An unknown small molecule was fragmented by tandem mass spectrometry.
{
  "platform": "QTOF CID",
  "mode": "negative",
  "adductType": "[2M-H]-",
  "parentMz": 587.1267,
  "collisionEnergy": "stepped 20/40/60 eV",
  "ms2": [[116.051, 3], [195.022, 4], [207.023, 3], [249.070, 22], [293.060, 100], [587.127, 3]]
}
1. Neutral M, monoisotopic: 294.0674
2. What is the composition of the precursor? C26H27N4O8S2-
3. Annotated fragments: 293.060 C13H13N2O4S-; 207.023 C9H7N2O2S-; 195.022 C8H7N2O2S-
4. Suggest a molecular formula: C13H14N2O4S
5. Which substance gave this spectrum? 1-(1H-indole-3-sulfonyl)pyrrolidine-3-carboxylic acid
6. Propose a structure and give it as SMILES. O=S(=O)(c1c[nH]c2ccccc12)N1CCC(C(=O)O)C1
